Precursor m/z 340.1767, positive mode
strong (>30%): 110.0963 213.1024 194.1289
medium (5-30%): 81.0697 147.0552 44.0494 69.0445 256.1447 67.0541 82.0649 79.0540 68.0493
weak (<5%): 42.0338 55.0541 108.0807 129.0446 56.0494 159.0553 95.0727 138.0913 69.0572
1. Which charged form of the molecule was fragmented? [M+H]+
2. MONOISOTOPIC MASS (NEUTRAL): 339.1695
3. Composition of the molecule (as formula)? C18H21N5O2
4. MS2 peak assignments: 213.1024 C13H13N2O+; 194.1289 C10H16N3O+; 147.0552 C8H7N2O+; 110.0963 C7H12N+; 81.0697 C6H9+
5. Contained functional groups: tertiary amine; benzene ring; piperidine; pyrimidine
6. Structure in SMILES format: Cc1noc(CN2CCC(Cn3cnc4ccccc4c3=O)CC2)n1
7. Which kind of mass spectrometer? Orbitrap ID-X
8. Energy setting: NCE 60
